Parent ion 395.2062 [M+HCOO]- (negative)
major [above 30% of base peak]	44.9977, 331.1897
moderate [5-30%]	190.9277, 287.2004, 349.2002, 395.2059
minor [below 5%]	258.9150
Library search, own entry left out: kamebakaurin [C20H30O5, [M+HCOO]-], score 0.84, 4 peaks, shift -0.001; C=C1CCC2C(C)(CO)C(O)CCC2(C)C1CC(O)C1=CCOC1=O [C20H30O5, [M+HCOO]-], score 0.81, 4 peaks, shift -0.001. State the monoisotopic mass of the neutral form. 350.2093. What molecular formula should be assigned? C20H30O5. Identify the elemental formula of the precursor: C21H31O7-. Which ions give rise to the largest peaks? 349.2002 C20H29O5-, 331.1897 C20H27O4-, 287.2004 C19H27O2-, 44.9977 CHO2-. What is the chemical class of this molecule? Lactones / Gamma butyrolactones. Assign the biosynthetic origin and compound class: Terpenoids > Diterpenoids > Labdane diterpenoids. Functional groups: lactone; alcohol. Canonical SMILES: C=C1CCC2C(C)(CO)C(O)CCC2(C)C1CC=C1C(=O)OCC1O. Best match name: Andrographolide. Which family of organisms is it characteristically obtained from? Acanthaceae. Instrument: Orbitrap ID-X. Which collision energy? NCE 15%.
